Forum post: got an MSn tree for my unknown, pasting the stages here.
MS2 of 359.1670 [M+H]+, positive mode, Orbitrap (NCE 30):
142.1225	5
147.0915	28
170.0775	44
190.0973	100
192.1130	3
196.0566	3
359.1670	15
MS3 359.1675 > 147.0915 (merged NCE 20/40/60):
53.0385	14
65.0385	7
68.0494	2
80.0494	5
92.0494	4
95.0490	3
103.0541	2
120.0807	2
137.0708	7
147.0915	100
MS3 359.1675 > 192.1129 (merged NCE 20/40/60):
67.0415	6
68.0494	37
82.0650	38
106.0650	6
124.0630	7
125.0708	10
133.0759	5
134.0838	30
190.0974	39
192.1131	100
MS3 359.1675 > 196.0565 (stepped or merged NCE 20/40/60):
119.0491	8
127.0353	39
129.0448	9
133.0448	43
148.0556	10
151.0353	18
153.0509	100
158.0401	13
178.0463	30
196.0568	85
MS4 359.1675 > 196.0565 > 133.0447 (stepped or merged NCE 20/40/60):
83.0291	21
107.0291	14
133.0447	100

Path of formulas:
C19H21F2N4O+ -(C10H10F2N2O)-> C9H11N2+
C19H21F2N4O+ -(C9H7F2N)-> C10H14N3O+
C19H21F2N4O+ -(C9H13N3)-> C10H8F2NO+ -(CH2FNO)-> C9H6F+
Formula	C19H20F2N4O
Smiles	O=C(NCCc1cnc(C2CC2)nc1)N1CCc2c(F)ccc(F)c2C1
